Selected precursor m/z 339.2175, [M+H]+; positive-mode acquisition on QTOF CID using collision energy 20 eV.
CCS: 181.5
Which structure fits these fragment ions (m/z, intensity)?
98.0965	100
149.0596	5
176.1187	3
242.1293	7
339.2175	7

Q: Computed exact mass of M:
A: 338.2107
Q: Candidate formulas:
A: C20H34S2 (+0.1 ppm), C20H26N4O (-1.3 ppm), C12H28ClFN8 (-2.1 ppm), C19H30O5 (+2.7 ppm), C18H31N2O2P (-6.2 ppm); 23 CHNOPSFCl formulas within 10 ppm
Q: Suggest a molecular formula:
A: C20H26N4O
Q: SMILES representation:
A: NC(=O)c1ccc(CN(Cc2ccccn2)C2CCCNCC2)cc1
